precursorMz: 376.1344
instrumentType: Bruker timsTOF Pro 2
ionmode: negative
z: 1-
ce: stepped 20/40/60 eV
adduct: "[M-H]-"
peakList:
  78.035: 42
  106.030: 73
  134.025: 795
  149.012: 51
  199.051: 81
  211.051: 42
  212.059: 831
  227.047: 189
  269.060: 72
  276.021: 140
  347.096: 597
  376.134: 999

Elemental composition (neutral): C18H23N3O4S
Major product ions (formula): 347.096 C16H17N3O4S-, 269.060 C11H13N2O4S-, 212.059 C12H8N2O2-, 211.051 C12H7N2O2-, 106.030 C6H4NO-, 78.035 C5H4N-
Structure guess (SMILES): C(C)N(CC)S(=O)(=O)c1cc(NC(=O)c2cccnc2)ccc1OCC
